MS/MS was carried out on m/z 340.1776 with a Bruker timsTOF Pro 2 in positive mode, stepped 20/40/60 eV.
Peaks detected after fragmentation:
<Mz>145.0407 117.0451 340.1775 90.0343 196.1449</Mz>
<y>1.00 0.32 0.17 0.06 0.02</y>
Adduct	[M+H]+
Formula	C18H21N5O2
Smiles	COCC1CN(C(=O)c2ccc3[nH]cnc3c2)CC1c1cnn(C)c1
Name	5-[(3S,4R)-3-(methoxymethyl)-4-(1-methyl-1H-pyrazol-4-yl)pyrrolidine-1-carbonyl]-1H-1,3-benzodiazole
